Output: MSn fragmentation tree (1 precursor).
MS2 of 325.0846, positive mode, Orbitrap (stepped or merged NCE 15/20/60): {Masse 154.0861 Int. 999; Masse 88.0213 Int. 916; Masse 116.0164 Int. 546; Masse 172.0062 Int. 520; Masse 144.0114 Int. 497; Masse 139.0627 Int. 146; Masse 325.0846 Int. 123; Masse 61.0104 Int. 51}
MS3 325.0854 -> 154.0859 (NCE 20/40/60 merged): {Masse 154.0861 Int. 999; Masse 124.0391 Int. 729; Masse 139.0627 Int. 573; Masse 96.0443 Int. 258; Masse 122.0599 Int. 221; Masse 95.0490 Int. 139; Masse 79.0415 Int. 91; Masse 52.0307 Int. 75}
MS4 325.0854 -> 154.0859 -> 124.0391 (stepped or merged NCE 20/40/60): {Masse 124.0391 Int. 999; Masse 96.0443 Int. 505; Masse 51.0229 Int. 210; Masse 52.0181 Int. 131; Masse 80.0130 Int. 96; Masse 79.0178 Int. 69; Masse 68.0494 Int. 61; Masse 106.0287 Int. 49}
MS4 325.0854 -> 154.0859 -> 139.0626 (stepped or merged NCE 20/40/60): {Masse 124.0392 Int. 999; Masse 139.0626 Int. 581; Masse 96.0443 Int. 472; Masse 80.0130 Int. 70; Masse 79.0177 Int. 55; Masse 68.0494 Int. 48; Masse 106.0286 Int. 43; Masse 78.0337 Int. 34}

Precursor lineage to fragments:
C14H17N2O5S+ -(C6H5NO3S)-> C8H12NO2+ -(C2H6)-> C6H6NO2+
C14H17N2O5S+ -(C6H5NO3S)-> C8H12NO2+ -(CH3)-> C7H9NO2+
- Adduct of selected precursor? [M+H]+
- Identify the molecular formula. C14H16N2O5S
- Which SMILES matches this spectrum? COc1ccc(NC(=O)CN2C(=O)CSCC2=O)c(OC)c1
